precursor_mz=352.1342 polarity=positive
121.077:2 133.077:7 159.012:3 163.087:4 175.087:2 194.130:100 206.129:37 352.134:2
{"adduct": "[M+H]+", "formula": "C16H19ClFN5O", "groups": "lactam; pyridine; pyrazole; aryl fluoride; aryl chloride", "smiles": "CN1C(=O)CCC(CNc2ncc(Cl)cc2F)C1c1cnn(C)c1", "instrument": "Bruker timsTOF Pro 2", "collision_energy": "20 eV", "ccs": "179.5"}
